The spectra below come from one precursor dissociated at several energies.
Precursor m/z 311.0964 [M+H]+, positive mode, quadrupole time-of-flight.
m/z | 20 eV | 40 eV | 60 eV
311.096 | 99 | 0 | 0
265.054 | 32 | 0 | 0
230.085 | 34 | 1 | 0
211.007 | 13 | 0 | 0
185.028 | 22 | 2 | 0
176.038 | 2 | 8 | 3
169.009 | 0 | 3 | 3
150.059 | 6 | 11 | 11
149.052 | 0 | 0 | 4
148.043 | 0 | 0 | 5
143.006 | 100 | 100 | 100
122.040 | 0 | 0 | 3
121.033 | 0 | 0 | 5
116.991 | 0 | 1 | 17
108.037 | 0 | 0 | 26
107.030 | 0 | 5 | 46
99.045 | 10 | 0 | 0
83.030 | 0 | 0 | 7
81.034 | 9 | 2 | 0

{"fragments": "265.054 C13H11ClFN2O+, 230.085 C13H11FN2O+, 211.007 C9H5ClFN2O+, 185.028 C8H7ClFN2+, 150.059 C8H7FN2+, 143.006 C7H5ClF+, 108.037 C7H5F+, 107.030 C7H4F+", "formula": "C15H16ClFN2O2", "smiles": "c1(C2CC(OCC)C2)nc(Cc2cccc(Cl)c2F)no1"}
